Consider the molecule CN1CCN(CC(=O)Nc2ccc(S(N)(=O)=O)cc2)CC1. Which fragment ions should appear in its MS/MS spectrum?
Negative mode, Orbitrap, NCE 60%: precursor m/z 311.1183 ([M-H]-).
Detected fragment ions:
| m/z | rel. int. | ion |
|---|---|---|
| 41.998 | 4 | CNO- |
| 61.970 | 7 | NOS- |
| 63.962 | 6 | O2S- |
| 77.965 | 86 | NO2S- |
| 78.973 | 47 | HNO2S- |
| 79.981 | 36 | H2NO2S- |
| 92.050 | 82 | C6H6N- |
| 106.054 | 5 | C6H6N2- |
| 118.030 | 12 | C7H4NO- |
| 134.024 | 5 |  |
| 170.016 | 6 | C6H6N2O2S- |
| 171.024 | 55 | C6H7N2O2S- |
| 181.992 | 100 | C7H4NO3S- |
| 197.003 | 4 | C7H5N2O3S- |
| 211.019 | 15 | C8H7N2O3S- |
| 231.138 | 6 | C13H17N3O- |
| 232.146 | 27 | C13H18N3O- |
| 311.119 | 15 | C13H19N4O3S- |
